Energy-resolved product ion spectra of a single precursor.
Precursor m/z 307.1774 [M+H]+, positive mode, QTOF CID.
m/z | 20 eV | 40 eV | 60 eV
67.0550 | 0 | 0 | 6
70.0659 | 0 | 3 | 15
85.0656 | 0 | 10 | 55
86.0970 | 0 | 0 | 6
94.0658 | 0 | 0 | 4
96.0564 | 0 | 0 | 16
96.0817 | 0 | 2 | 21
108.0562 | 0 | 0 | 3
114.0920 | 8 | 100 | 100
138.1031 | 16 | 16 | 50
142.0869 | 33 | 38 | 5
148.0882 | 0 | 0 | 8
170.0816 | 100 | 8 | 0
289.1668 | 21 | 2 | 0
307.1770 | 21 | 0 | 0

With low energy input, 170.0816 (C8H12NO3+) is the prominent product ion; with high energy input, 114.0920 (C6H12NO+) is.
formula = C15H22N4O3
smiles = O=C(CN1CCCCC(O)C1=O)Nc1cc2n(n1)CCCC2
name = 2-(3-hydroxy-2-oxoazepan-1-yl)-N-{4H,5H,6H,7H-pyrazolo[1,5-a]pyridin-2-yl}acetamide
